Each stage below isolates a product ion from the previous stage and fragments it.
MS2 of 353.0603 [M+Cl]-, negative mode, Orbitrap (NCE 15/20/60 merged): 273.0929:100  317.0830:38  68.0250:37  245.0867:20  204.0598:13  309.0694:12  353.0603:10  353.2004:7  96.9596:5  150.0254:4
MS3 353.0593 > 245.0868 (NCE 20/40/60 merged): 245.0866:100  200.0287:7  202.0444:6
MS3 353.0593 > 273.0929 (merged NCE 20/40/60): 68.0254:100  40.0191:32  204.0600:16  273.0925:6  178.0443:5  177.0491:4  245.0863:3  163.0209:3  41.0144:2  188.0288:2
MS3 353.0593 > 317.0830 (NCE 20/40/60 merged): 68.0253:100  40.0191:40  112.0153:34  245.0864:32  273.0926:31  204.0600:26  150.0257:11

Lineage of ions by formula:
C13H14ClN6O2S- -(CHClO2)-> C12H13N6S-
C13H14ClN6O2S- -(ClH)-> C13H13N6O2S-
Question: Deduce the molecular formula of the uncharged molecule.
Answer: C13H14N6O2S
Question: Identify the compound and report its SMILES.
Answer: CCc1cc2c(NCCn3cc(C(=O)O)nn3)ncnc2s1
